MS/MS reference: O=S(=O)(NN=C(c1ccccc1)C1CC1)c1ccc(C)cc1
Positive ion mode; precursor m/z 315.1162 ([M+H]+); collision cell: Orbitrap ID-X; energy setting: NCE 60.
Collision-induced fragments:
91.054 = 0.236 C7H7+, 117.070 = 0.123, 119.060 = 0.208 C7H7N2+, 130.065 = 0.194 C9H8N+, 131.060 = 0.289 C8H7N2+, 144.081 = 0.199 C10H10N+, 145.076 = 0.220 C9H9N2+, 159.092 = 1.000 C10H11N2+
